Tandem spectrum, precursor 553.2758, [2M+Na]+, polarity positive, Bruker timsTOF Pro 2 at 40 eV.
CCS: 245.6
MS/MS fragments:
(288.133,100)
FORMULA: C13H19N3O3
FRAGMENTS: 288.133 C13H19N3NaO3+
